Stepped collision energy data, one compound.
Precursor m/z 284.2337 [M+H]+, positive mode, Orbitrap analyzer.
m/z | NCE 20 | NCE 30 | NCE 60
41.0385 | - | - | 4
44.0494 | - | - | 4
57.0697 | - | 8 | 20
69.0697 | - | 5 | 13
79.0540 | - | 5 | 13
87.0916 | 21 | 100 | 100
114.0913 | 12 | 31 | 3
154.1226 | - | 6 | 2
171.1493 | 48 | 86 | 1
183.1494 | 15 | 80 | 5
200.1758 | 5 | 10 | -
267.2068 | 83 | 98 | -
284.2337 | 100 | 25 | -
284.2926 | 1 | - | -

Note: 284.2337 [C15H30N3O2+] is the top peak at low CE, replaced by 87.0916 [C4H11N2+] once the energy is high.
Question: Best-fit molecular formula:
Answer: C15H29N3O2
Question: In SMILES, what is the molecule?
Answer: CC(C)CC(=O)N1CCN(C(=O)CCCCCN)CC1
